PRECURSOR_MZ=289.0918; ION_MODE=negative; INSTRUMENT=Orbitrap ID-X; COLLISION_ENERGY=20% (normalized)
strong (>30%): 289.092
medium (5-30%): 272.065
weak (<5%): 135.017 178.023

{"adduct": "[M-H]-", "neutral_mass": "290.0991", "candidate_formulas": "C11H13F3N4O2 (+0.1 ppm), C8H20ClFN4O2S (+3.9 ppm), C8H14F4N4O3 (-3.9 ppm); 20 CHNOPSFCl formulas within 5 ppm", "formula": "C11H13F3N4O2", "fragments": "272.065 C11H9F3N3O2-, 178.023 C5H3F3N3O-, 135.017 C4H2F3N2-", "smiles": "NC(=O)C1CCCN(C(=O)c2cc(C(F)(F)F)[nH]n2)C1"}
